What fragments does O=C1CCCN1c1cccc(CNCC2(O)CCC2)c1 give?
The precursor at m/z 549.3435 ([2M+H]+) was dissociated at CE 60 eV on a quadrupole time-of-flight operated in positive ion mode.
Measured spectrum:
146.0980 : 52 C10H12N+; 174.0921 : 999 C11H12NO+; 184.0770 : 21 C12H10NO+; 257.1652 : 76 C16H21N2O+
Ion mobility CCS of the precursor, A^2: 228.1
